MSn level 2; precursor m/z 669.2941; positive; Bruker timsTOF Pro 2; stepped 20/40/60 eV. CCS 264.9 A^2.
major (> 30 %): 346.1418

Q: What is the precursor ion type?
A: [2M+Na]+
Q: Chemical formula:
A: C20H21NO3
Q: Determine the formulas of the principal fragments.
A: 346.1418 C20H21NNaO3+
